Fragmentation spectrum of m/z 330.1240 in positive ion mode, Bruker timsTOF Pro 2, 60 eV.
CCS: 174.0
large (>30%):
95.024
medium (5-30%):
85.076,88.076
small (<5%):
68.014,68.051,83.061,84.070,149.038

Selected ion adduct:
[M+H]+
How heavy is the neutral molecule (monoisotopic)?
329.1158
Which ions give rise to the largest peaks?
95.024 C4H3N2O+; 88.076 C4H10NO+; 85.076 C4H9N2+
Write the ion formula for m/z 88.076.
C4H10NO+
Identify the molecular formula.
C12H19N5O4S
Ring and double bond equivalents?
6
Please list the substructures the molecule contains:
amide; sulfonamide; piperazine; morpholine; pyrazole
Which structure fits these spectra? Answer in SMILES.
O=C(c1cn[nH]c1)N1CCN(S(=O)(=O)N2CCOCC2)CC1
